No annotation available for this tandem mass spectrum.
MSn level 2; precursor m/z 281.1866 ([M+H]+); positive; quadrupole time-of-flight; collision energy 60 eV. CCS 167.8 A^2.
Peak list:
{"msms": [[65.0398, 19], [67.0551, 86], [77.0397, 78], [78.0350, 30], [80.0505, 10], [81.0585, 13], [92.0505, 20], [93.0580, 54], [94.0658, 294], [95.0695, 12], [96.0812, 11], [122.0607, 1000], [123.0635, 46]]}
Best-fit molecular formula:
C15H24N2O3
What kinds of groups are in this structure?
amide; alcohol
SMILES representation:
Cc1ccc(C(=O)NC(CCO)C2CCOCC2)n1C
